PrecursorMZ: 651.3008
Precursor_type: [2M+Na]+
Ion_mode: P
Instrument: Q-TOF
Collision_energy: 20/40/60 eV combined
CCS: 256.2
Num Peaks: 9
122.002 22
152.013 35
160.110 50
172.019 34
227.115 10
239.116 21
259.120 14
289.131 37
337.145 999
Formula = C14H20F2N4O2
Precursor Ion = C28H40F4N8NaO4+
Fragments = 160.110 C9H15NNa+
Name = 2-[4-(2-cyclopentylpyrrolidine-1-carbonyl)-1H-1,2,3-triazol-1-yl]-2,2-difluoroethan-1-ol
Smiles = C(F)(F)(CO)n1cc(C(=O)N2CCCC2C2CCCC2)nn1
